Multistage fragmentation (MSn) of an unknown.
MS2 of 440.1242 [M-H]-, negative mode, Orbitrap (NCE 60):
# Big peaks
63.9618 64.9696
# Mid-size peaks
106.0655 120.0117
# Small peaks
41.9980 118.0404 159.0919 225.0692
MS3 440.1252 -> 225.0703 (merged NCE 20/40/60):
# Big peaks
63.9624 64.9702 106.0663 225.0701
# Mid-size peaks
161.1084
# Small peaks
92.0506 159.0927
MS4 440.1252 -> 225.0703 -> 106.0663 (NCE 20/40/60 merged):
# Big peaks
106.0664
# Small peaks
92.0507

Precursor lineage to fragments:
C20H21F3N3O3S- -(C10H8F3NO)-> C10H13N2O2S- -(C3H5NO2S)-> C7H8N-
Candidate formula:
C20H22F3N3O3S
Report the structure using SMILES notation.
O=C(NCCS(=O)(=O)N1CCN(c2ccccc2)CC1)c1ccccc1C(F)(F)F
